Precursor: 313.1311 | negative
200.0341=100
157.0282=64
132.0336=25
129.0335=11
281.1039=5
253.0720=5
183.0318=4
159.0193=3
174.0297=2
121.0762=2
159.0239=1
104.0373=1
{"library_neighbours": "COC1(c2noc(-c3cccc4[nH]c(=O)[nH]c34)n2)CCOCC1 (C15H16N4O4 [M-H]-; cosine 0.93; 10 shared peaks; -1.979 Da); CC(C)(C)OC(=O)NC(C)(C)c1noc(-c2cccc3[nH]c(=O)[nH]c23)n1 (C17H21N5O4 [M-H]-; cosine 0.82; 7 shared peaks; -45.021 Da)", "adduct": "[M-H]-", "formula": "C16H18N4O3", "fragments": "281.1039 C15H13N4O2-, 253.0720 C13H9N4O2-, 183.0318 C9H3N4O-, 132.0336 C7H4N2O-", "groups": "methoxy, benzene ring, imidazole", "smiles": "COC1(c2noc(-c3cccc4[nH]c(=O)[nH]c34)n2)CCCCC1", "name": "4-[3-(1-methoxycyclohexyl)-1,2,4-oxadiazol-5-yl]-2,3-dihydro-1H-1,3-benzodiazol-2-one", "instrument": "Bruker timsTOF Pro 2", "collision_energy": "40 eV", "ccs": "181.2"}
